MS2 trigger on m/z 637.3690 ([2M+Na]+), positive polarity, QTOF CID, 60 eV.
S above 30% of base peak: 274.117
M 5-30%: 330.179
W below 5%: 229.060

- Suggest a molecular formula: C16H25N3O3
- Putative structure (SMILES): CN(C)C1CN(C(=O)c2ccc(OC(C)(C)C)cn2)CC1O
